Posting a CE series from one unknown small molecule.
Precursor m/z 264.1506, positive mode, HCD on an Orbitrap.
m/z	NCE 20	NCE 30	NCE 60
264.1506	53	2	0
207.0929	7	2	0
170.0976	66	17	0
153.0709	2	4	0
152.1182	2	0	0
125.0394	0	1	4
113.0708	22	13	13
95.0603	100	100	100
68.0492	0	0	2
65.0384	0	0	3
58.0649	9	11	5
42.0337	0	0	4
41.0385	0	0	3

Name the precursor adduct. [M+H]+
Interpreted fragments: 170.0976 C9H13FNO+; 95.0603 C5H7N2+; 58.0649 C3H8N+
Anyone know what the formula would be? C14H18FN3O
Top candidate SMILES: Cc1cc(CNC(C)COc2ccc(F)cc2)n[nH]1
